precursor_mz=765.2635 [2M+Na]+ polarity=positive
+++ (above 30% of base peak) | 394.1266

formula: C20H21NO6
fragments: 394.1266 C20H21NNaO6+
rdbe: 11
instrument: Bruker timsTOF Pro 2
collision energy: 40 eV
ccs: 279.9
